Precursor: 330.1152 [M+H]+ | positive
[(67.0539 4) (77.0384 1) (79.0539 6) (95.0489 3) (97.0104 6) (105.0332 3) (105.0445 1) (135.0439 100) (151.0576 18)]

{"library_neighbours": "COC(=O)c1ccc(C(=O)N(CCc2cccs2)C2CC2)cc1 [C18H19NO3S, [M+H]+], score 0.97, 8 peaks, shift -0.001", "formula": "C18H19NO3S", "fragments": "151.0576 C9H11S+, 135.0439 C8H7O2+, 97.0104 C5H5S+", "smiles": "O=C(NCc1ccc2c(c1)OCO2)C1(c2cccs2)CCCC1", "instrument": "Orbitrap ID-X", "collision_energy": "NCE 60"}
